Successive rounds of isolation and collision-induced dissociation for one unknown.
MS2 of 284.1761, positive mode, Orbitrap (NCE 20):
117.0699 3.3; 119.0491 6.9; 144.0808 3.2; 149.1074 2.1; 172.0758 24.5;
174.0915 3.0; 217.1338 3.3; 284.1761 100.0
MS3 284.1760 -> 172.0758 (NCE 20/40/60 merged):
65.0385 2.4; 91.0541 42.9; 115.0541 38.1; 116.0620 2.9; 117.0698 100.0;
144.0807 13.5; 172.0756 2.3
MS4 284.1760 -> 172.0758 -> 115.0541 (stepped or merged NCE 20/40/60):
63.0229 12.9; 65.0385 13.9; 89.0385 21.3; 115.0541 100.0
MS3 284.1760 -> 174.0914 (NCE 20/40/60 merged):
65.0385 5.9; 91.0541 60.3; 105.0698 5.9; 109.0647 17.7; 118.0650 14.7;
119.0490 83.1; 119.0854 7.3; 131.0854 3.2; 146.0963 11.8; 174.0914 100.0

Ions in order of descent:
C17H22N3O+ -(C6H12N2)-> C11H10NO+ -(C2H3NO)-> C9H7+
C17H22N3O+ -(C6H10N2)-> C11H12NO+
{"adduct": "[M+H]+", "formula": "C17H21N3O", "smiles": "Cc1ccc(-c2nc(CN3CC4CNCC4C3)co2)cc1"}
